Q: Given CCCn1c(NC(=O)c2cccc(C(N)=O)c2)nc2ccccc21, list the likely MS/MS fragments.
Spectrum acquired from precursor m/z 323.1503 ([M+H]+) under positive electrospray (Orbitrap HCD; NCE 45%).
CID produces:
(92.049, 6) <C6H6N+>; (120.044, 10) <C7H6NO+>; (138.055, 3); (148.039, 100) <C8H6NO2+>
